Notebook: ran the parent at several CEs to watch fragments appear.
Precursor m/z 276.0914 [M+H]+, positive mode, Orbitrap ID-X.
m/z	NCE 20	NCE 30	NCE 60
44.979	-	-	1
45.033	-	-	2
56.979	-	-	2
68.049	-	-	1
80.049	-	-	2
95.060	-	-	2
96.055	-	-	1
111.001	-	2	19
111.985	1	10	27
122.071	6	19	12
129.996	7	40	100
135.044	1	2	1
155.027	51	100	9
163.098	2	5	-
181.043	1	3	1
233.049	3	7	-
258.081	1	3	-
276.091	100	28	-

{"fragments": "155.027 C6H7N2OS+; 122.071 C6H8N3+; 111.985 C4H2NOS+; 111.001 C4H3N2S+", "formula": "C12H13N5OS", "smiles": "O=C(c1cscn1)N1CCN(c2ncccn2)CC1"}
